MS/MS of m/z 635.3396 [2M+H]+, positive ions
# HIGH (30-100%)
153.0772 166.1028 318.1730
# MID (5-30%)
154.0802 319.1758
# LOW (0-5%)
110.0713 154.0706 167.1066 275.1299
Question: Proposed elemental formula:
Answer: C16H20FN5O
Question: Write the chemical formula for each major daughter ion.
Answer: 318.1730 C16H21FN5O+, 166.1028 C10H13FN+, 153.0772 C6H9N4O+
Question: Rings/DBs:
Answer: 9
Question: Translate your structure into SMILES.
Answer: CC(NC(=O)N1CCC(c2cccc(F)c2)C1)c1nncn1C
Question: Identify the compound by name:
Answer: 3-(3-fluorophenyl)-N-[1-(4-methyl-4H-1,2,4-triazol-3-yl)ethyl]pyrrolidine-1-carboxamide
Question: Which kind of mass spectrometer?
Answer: Bruker timsTOF Pro 2
Question: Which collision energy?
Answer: 40 eV
Question: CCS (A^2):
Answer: 236.8
